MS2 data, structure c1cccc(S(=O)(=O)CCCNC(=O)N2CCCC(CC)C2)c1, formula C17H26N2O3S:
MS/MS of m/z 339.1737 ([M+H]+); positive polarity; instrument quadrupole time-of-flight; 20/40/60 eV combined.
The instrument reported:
84.081 10
97.102 6
98.097 5
112.113 8
114.128 31
140.108 100
183.048 5
339.175 35
